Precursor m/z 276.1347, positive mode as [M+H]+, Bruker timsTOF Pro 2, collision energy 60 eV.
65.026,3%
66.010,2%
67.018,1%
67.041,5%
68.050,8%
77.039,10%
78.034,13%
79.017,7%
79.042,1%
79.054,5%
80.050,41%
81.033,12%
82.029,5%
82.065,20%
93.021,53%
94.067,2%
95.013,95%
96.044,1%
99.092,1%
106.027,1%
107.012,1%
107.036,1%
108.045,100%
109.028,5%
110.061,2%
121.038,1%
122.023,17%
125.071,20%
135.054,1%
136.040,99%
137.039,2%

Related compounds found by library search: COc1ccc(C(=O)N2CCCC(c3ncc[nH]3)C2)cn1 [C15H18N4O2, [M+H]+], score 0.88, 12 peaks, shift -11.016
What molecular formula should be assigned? C14H17N3O3
Loss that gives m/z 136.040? C7H12N2O
Sum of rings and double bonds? 8
Deduced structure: COc1ccc(C(=O)N2C3CCC2CC(=O)NC3)cn1
